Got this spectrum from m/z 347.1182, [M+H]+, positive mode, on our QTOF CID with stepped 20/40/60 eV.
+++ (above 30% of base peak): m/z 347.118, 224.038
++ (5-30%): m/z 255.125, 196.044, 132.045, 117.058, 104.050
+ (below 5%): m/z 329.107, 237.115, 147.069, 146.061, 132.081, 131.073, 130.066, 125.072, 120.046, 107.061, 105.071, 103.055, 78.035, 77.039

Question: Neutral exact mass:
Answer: 346.1100
Question: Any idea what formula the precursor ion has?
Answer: C16H19N4O3S+
Question: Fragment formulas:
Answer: 255.125 C14H15N4O+; 224.038 C10H10NO3S+; 104.050 C7H6N+
Question: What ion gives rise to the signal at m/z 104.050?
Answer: C7H6N+
Question: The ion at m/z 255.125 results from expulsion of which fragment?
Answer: C2H4O2S
Question: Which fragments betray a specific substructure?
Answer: 77.039 = phenyl
Question: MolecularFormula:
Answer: C16H18N4O3S
Question: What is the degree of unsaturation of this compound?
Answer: 10
Question: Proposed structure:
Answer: N(C(=O)c1cccc(N2CCCS2(=O)=O)c1)c1nc(C)cc(C)n1
Question: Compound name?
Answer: N-(4,6-dimethylpyrimidin-2-yl)-3-(1,1-dioxo-1lambda6,2-thiazolidin-2-yl)benzamide
